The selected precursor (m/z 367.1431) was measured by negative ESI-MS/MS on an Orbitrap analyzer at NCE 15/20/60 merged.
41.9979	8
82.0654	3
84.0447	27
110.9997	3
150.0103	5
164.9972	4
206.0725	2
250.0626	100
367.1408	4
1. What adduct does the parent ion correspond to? [M-H]-
2. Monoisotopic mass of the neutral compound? 368.1503
3. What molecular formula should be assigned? C18H25ClN2O4
4. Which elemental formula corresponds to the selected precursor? C18H24ClN2O4-
5. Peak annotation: 41.9979 CNO-
6. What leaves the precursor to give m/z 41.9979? C17H24ClNO3
7. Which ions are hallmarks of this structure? 41.9979 = cyanate
8. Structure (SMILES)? COC(=O)CCCNC(=O)C(CC(C)C)NC(=O)c1ccc(Cl)cc1
